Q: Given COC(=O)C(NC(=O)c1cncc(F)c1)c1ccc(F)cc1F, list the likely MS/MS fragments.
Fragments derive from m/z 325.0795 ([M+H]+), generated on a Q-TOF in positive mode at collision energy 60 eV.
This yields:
221.0452 [45] / 202.0469 [24] / 168.0260 [24] <C8H4F2NO+> / 151.0309 [92] / 123.0361 [27] / 98.0408 [56] / 97.0330 [71] / 96.0253 [100]
Ion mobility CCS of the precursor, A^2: 178.4
